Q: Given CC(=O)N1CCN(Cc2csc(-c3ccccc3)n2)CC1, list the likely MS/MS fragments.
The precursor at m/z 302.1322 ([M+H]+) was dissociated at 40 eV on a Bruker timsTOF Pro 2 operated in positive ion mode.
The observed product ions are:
70.9955	10
104.0498	21
147.0273	4
174.0378	100	C10H8NS+
